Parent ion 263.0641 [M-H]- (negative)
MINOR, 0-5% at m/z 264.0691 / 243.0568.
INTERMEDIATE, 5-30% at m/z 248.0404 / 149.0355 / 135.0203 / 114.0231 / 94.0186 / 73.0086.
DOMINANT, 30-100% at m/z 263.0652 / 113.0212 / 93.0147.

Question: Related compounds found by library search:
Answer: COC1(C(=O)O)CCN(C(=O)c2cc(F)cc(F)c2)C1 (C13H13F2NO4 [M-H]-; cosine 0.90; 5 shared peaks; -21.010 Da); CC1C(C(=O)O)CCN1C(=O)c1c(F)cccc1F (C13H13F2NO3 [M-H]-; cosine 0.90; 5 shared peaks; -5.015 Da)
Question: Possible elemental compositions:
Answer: C13H10F2N2O2 (+1.3 ppm), C5H15ClF2N6S (-8.2 ppm), C6H15F3N4S2 (+8.9 ppm), C7H13ClN6O3 (-9.0 ppm); 31 CHNOPSFCl formulas within 10 ppm
Question: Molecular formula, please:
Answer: C13H10F2N2O2
Question: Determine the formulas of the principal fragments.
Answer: 113.0212 C6H3F2-, 93.0147 C6H2F-, 73.0086 C6H-
Question: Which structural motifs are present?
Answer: amide; methoxy; benzene ring; pyridine; aryl fluoride
Question: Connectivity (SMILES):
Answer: COc1ccc(NC(=O)c2ccc(F)cc2F)cn1
Question: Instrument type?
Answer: Bruker timsTOF Pro 2
Question: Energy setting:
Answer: stepped 20/40/60 eV
Question: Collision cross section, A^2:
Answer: 156.7
